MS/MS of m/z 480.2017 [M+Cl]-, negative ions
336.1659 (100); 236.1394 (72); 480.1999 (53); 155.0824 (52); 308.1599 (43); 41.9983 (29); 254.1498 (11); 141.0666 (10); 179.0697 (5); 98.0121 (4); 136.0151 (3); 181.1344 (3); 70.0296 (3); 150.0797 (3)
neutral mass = 445.2325
formula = C22H31N5O5
rdbe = 10
groups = amide, ketone, carbamate, benzene ring
smiles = CC(C)CC(NC(=O)OCc1ccccc1)C(=O)NC(C(=O)NCC(=O)C=[N+]=[N-])C(C)C
name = Z-Lvg-chn2
instrument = Orbitrap ID-X, MSn scans merged into one pseudo-MS2
collision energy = NCE 15/20/40/60 merged
